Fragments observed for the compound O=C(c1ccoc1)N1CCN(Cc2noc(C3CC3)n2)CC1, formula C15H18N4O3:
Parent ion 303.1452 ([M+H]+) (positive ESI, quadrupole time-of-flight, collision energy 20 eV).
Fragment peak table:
m/z 95.0129 ... 70, 138.0551 ... 91, 164.0708 ... 26, 193.0976 ... 1000, 303.1456 ... 71.
Collision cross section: 175.8
